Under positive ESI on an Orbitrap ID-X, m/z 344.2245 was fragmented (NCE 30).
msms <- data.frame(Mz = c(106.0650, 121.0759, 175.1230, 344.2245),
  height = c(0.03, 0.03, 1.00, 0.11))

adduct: [M+H]+
formula: C19H26FN5
fragments: 175.1230 C11H15N2+; 106.0650 C7H8N+
smiles: CC(C)c1ncnc(N(C)C2CCCN(Cc3ccccn3)C2)c1F
